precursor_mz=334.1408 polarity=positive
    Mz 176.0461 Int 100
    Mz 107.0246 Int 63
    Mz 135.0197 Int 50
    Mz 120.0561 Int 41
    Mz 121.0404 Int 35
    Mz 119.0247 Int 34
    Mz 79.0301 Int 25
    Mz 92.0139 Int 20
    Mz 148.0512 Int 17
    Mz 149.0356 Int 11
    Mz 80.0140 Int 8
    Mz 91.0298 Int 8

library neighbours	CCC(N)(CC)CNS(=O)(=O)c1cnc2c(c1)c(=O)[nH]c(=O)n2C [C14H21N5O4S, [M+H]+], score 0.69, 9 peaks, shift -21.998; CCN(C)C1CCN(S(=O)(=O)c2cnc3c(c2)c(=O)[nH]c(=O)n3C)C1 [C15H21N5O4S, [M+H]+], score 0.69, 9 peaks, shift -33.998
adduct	[M+H]+
neutral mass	333.1325
candidate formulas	C17H23N3S2 (+0.6 ppm), C16H19N3O5 (+3.2 ppm), C14H21F2N3O2S (+3.8 ppm); 52 CHNOPSFCl formulas within 10 ppm
formula	C16H19N3O5
precursor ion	C16H20N3O5+
fragments	176.0461 C8H6N3O2+, 148.0512 C7H6N3O+, 121.0404 C6H5N2O+, 120.0561 C6H6N3+, 119.0247 C6H3N2O+
groups	ester, amide, pyridine
smiles	CCOC(=O)C1(C(=O)Nc2cnc3onc(C)c3c2)CCOCC1
instrument	Bruker timsTOF Pro 2
collision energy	60 eV
ccs	183.7
